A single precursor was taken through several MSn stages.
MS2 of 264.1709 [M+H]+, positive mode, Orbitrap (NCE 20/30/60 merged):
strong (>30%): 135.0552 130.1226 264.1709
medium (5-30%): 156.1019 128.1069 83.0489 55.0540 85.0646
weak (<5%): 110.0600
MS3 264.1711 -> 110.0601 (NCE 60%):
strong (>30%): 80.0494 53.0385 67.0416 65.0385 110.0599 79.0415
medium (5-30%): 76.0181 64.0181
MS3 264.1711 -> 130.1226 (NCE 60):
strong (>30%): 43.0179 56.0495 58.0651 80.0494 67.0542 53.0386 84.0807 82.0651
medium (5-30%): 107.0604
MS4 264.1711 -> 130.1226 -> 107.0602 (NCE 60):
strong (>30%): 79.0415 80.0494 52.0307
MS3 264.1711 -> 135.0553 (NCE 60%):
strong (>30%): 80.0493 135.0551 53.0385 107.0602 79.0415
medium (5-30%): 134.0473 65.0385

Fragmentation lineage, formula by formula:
C14H22N3O2+ -(C8H14N2O)-> C6H8NO+
C14H22N3O2+ -(C7H6N2O)-> C7H16NO+
C14H22N3O2+ -(C7H15NO)-> C7H7N2O+
Question: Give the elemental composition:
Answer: C14H21N3O2
Question: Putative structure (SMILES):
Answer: CCN(CC1CCCO1)C(=O)Nc1ccncc1C
